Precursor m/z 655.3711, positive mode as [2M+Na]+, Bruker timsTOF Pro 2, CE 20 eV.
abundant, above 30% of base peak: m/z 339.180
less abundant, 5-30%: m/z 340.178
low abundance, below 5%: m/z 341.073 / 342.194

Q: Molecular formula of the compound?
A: C17H24N4O2
Q: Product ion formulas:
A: 339.180 C17H24N4NaO2+
